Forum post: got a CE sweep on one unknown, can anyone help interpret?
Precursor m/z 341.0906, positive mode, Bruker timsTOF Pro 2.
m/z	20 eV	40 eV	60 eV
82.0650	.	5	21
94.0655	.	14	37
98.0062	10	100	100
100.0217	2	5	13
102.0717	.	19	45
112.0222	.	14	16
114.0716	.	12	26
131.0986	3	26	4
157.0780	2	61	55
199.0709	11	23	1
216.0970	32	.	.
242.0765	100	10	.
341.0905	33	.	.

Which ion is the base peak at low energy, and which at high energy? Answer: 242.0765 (C10H13FN3OS+) and 98.0062 (C4H4NS+), respectively.
ADDUCT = [M+H]+
FRAGMENTS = 242.0765 C10H13FN3OS+, 216.0970 C9H15FN3S+, 199.0709 C9H12FN2S+, 157.0780 C7H10FN2O+, 131.0986 C6H12FN2+, 114.0716 C6H9FN+, 102.0717 C5H9FN+, 100.0217 C4H6NS+
FORMULA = C14H17FN4OS2
SMILES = O=C(NCC1CC(F)CN1Cc1nccs1)Nc1ccsc1
